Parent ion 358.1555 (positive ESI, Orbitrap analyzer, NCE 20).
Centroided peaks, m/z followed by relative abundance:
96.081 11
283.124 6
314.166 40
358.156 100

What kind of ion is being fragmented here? [M+H]+
Possible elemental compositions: C16H24ClF4NO (-0.1 ppm), C19H20FN3O3 (-1.8 ppm), C13H28ClN3O4S (-1.9 ppm), C11H22ClF2N7O2 (-2.6 ppm), C13H26Cl2FN5O (-4.5 ppm); 36 CHNOPSFCl formulas within 5 ppm
State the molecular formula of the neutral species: C19H20FN3O3
Which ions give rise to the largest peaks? 314.166 C18H21FN3O+, 283.124 C17H16FN2O+, 96.081 C6H10N+
Class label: Quinolines and derivatives / Quinoline carboxylic acids
Translate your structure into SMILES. CN1CC2CC1CN2c1cc2c(cc1F)c(=O)c(C(=O)O)cn2C1CC1
Compound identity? Danofloxacin
